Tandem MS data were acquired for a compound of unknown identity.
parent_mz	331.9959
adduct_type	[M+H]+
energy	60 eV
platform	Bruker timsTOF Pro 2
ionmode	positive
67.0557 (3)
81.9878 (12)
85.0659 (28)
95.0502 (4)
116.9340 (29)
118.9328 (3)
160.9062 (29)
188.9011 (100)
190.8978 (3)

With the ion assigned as [M+H]+, the free molecule has mass 331.9959 - 1.0073 = 330.9886.
Allowing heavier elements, C12H14BrNO3S fits at +2.6 ppm (RDBE 6).
Interpretation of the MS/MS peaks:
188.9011 C5H2BrOS+, loss of C7H13NO2
160.9062 C4H2BrS+, loss of C8H13NO3
95.0502 C6H7O+, loss of C6H8BrNO2S
85.0659 C5H9O+, loss of C7H6BrNO2S
81.9878 C4H2S+, loss of C8H13BrNO3
67.0557 C5H7+, loss of C7H8BrNO3S
Annotated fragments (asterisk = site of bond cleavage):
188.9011 *C(=O)c1ccc(Br)s1
160.9062 *c1ccc(Br)s1
95.0502 *C(=O)CC(*)C1CC1
81.9878 *c1ccc(*)s1
So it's COC(=O)CC(NC(=O)c1ccc(Br)s1)C1CC1, which fits C12H14BrNO3S.
